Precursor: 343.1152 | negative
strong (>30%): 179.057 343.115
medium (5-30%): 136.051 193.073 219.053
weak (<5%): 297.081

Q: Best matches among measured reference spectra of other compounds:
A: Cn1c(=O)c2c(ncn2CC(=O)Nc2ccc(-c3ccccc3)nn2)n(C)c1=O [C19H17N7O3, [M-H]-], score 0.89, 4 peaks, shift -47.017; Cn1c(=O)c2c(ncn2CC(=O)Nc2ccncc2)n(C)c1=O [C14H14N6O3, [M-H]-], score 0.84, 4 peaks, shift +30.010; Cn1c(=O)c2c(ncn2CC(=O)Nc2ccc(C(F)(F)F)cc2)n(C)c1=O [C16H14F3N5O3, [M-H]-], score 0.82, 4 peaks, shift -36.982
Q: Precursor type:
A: [M-H]-
Q: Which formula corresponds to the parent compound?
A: C15H16N6O4
Q: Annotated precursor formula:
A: C15H15N6O4-
Q: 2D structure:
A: c1cc(NC(=O)Cn2cnc3c2c(=O)n(C)c(=O)n3C)nc(OC)c1
Q: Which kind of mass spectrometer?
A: Bruker timsTOF Pro 2
Q: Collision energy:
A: 20 eV
Q: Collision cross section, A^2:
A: 194.8
